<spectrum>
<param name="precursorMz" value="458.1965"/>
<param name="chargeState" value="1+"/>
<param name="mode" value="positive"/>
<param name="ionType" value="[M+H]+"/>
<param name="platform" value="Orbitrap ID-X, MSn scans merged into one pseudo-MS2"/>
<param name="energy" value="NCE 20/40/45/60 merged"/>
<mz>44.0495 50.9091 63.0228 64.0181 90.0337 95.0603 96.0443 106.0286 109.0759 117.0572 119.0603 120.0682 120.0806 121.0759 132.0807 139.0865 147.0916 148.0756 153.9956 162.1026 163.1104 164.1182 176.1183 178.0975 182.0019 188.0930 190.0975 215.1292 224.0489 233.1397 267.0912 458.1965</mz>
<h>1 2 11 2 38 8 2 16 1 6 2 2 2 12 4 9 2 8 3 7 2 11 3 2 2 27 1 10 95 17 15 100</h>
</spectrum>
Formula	C21H27N7O3S
Smiles	c12ccc(S(=O)(=O)N(C)CC(=O)N3CCN(c4ccccn4)CC3)cc1nnn2C(C)C
